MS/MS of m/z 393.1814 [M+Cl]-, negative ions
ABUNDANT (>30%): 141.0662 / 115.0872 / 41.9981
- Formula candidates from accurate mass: C18H26N6O2 (+0.8 ppm), C10H30N8O4S (+2.6 ppm), C23H31FS (-2.9 ppm), C17H30N2O6 (+4.5 ppm); 18 CHNOPSFCl formulas within 5 ppm
- From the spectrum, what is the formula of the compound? C18H26N6O2
- What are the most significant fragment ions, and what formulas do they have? 115.0872 C5H11N2O-; 41.9981 CNO-
- Any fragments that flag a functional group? 41.9981 = cyanate
- Number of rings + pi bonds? 9
- List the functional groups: amide; urea; pyridine; pyrazole
- Compound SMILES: CCCc1c(NC(=O)NC(CCC)C(N)=O)cnn1-c1cc(C)ccn1
- MS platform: Orbitrap ID-X
- Collision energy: NCE 60
